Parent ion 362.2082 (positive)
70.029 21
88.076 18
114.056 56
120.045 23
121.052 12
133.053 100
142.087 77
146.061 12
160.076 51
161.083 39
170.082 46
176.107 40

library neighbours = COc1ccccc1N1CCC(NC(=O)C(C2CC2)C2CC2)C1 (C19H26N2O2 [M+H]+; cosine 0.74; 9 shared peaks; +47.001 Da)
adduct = [M+H]+
neutral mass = 361.2002
formula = C19H27N3O4
fragments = 142.087 C7H12NO2+, 133.053 C8H7NO+, 114.056 C5H8NO2+
rdbe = 8
smiles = COc1ccccc1N1CCC(NC(=O)CCC(=O)N2CCOCC2)C1
instrument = Bruker timsTOF Pro 2
collision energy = 60 eV
ccs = 189.7
